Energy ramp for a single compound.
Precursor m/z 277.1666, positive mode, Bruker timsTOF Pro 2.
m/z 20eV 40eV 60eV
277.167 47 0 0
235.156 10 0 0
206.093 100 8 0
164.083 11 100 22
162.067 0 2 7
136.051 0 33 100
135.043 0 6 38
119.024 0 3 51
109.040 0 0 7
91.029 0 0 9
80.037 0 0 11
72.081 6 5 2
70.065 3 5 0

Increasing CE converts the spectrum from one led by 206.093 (C10H12N3O2+) to one led by 136.051 (C6H6N3O+).
adduct: [M+H]+
fragments: 206.093 C10H12N3O2+; 164.083 C8H10N3O+; 136.051 C6H6N3O+; 119.024 C6H3N2O+; 80.037 C4H4N2+
formula: C14H20N4O2
smiles: CC(=O)N(CC)c1ccc(NC(=O)N2CCCC2)cn1
